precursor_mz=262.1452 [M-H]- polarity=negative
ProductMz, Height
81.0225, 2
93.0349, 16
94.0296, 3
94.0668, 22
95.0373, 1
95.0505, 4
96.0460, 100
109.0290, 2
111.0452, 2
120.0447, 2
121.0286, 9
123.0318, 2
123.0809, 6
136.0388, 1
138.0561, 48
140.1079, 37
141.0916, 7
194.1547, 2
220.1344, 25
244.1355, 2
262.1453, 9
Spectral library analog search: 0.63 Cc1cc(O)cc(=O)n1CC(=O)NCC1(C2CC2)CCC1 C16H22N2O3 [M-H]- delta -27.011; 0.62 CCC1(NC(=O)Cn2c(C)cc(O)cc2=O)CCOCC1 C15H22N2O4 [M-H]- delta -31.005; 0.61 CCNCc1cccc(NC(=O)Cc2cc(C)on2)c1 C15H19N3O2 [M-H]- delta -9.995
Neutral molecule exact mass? 263.1521
Formulas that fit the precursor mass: C15H21NO3 (+1.3 ppm), C8H21N7OS (-1.3 ppm), C13H23F2NS (+2.1 ppm), C12H22FNO4 (-3.1 ppm), C13H18FN5 (-8.2 ppm); 8 CHNOPSFCl formulas within 10 ppm
Provide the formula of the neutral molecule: C15H21NO3
Ion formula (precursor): C15H20NO3-
Exercise: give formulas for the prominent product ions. 220.1344 C13H18NO2-; 140.1079 C8H14NO-; 138.0561 C7H8NO2-; 123.0809 C8H11O-; 121.0286 C7H5O2-; 96.0460 C5H6NO-; 94.0668 C6H8N-; 93.0349 C6H5O-
Annotated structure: O=C(CC1CCCCC1)NCc1cc(O)cc(O)c1
Instrument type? Bruker timsTOF Pro 2
CE: 40 eV
CCS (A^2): 173.9
